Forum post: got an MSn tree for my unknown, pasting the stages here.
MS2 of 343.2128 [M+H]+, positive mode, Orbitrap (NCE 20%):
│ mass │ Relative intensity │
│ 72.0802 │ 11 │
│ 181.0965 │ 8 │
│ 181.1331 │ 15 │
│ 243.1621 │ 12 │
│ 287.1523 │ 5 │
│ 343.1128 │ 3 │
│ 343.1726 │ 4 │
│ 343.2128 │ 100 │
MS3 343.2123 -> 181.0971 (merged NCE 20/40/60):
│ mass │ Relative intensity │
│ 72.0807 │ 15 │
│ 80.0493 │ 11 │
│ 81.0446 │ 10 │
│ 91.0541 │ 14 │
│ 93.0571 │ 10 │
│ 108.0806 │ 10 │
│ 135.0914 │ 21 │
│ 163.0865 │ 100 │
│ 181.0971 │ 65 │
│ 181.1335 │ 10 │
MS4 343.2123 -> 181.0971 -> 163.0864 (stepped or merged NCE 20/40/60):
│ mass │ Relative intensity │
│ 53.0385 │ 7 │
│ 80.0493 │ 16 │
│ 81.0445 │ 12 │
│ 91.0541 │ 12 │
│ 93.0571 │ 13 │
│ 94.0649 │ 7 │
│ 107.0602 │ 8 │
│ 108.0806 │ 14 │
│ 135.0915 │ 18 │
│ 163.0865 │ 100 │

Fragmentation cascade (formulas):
C19H27N4O2+ -(C10H14N2)-> C9H13N2O2+ -(H2O)-> C9H11N2O+
{"formula": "C19H26N4O2", "smiles": "C1CCN(C(=O)OC(C)(C)C)CCN1c1[nH]ncc1-c1ccccc1"}
